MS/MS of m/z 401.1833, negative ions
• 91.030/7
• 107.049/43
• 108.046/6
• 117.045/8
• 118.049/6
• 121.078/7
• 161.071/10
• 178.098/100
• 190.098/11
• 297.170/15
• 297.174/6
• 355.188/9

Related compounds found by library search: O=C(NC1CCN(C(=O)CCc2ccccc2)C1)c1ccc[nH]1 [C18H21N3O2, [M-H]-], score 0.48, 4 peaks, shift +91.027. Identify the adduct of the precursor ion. [M+HCOO]-. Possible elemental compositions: C10H26FN8O3P (+0.4 ppm), C19H24N4O3 (+0.7 ppm), C15H28F3N2O2P (+2.9 ppm), C13H26F2N4O5 (-5.7 ppm), C14H30F2N4S2 (-8.1 ppm); 51 CHNOPSFCl formulas within 10 ppm. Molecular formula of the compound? C19H24N4O3. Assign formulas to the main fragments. 190.098 C10H12N3O-, 178.098 C9H12N3O-, 161.071 C9H9N2O-, 121.078 C7H9N2-, 117.045 C7H5N2-, 108.046 C6H6NO-, 107.049 C7H7O-, 91.030 C5H3N2-. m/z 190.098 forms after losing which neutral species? C10H13NO4. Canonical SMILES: Cc1ccc(OCC(=O)NCC2CC(=O)N(C)C2c2cnn(C)c2)cc1. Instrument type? Bruker timsTOF Pro 2. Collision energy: 40 eV. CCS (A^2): 194.8.
